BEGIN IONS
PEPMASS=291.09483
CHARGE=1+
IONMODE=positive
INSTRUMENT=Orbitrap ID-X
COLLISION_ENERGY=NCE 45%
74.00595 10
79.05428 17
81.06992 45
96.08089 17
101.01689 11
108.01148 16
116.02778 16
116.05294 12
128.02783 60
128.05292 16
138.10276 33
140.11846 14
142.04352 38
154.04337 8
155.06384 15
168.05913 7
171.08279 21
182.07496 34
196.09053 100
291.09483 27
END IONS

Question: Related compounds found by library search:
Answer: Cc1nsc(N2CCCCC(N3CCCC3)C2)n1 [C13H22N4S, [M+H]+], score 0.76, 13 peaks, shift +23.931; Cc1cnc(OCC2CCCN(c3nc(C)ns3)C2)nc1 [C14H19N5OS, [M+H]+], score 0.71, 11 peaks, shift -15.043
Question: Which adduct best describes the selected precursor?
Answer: [M+H]+
Question: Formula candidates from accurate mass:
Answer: C8H12F2N8S (+0.6 ppm), C10H18N4O2S2 (+1.5 ppm), C9H20ClFN2O3S (+2.9 ppm), C14H17ClF2O2 (-3.3 ppm), C15H15FN2OS (-4.7 ppm); 22 CHNOPSFCl formulas within 5 ppm
Question: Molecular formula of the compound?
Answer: C10H18N4O2S2
Question: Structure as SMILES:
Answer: Cc1nsc(N2CCCCC2CNS(C)(=O)=O)n1
